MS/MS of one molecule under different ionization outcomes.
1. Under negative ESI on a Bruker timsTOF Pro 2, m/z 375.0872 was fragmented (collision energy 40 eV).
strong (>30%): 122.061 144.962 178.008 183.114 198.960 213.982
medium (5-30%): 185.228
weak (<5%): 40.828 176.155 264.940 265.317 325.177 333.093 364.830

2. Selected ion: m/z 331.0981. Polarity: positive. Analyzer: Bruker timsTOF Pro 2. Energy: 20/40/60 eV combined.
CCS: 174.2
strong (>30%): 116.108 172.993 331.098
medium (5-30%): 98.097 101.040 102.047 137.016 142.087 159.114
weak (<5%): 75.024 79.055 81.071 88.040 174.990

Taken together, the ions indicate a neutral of 330.0890 from 375.0872 as [M+HCOO]-, 330.0908 from 331.0981 as [M+H]+.
Q: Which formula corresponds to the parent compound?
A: C15H20Cl2N2O2
Q: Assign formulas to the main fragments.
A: from the [M+HCOO]- precursor, 198.960 C8H3Cl2NO-; 183.114 C9H15N2O2-; 178.008 C9H5ClNO-; 144.962 C6H3Cl2-; 122.061 C7H8NO-
Q: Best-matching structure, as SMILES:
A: CC(NC(=O)N1CCCC(CO)C1)c1ccc(Cl)cc1Cl
